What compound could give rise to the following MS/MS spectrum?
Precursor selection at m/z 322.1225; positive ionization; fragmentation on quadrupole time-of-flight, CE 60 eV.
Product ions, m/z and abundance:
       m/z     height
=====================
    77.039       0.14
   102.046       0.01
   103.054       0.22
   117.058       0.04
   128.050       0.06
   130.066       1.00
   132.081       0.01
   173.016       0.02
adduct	[M+H]+
neutral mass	321.1147
diagnostic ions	77.039 = phenyl
formula	C15H19N3O3S
rdbe	8
smiles	CS(=O)(=O)N1CCN(C(=O)Cn2ccc3ccccc32)CC1
